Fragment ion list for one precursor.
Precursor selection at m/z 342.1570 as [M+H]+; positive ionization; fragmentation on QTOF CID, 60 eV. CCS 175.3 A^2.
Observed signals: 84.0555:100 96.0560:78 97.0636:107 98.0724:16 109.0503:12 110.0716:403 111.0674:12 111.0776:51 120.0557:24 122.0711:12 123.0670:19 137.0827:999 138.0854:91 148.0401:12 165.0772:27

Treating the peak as [M+H]+ leaves a neutral of 342.1570 - 1.0073 = 341.1497 Da.
Accurate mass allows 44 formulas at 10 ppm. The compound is C17H19N5O3 (+2.7 ppm, 11 rings plus double bonds).
Assign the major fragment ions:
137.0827 C6H9N4+, loss of C11H11NO3
110.0716 C5H8N3+, loss of C12H12N2O3
96.0560 C4H6N3+, loss of C13H14N2O3
84.0555 C3H6N3+, loss of C14H14N2O3
Here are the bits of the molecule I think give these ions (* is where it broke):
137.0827 *N1CCn2c(C)nnc2C1
84.0555 *c1nnc(C)n1*
Assigned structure C(=O)(COc1ccc(C#N)cc1OCC)N1CCn2c(C)nnc2C1; molecular formula C17H19N5O3.
